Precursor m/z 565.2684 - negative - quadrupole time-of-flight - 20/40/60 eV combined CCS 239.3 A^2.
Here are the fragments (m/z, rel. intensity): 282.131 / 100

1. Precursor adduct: [2M-H]-
2. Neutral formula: C15H19F2NO2
3. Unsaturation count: 6
